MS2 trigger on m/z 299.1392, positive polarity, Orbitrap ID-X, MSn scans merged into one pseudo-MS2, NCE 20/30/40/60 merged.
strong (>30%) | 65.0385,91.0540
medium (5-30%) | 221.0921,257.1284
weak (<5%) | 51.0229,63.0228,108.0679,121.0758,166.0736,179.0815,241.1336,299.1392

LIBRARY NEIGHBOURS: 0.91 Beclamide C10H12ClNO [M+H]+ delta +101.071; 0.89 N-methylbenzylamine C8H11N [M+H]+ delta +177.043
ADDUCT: [M+H]+
FORMULA: C17H18N2O3
FRAGMENTS: 257.1284 C15H17N2O2+, 241.1336 C15H17N2O+, 221.0921 C11H13N2O3+, 121.0758 C7H9N2+, 91.0540 C7H7+
NEUTRAL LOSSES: C2H2O (ketene) to 257.1284, C6H6 (benzene) to 221.0921
DIAGNOSTIC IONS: 91.0540 = benzyl/tropylium
SMILES: CC(=O)Nc1ccc(NC(=O)COCc2ccccc2)cc1
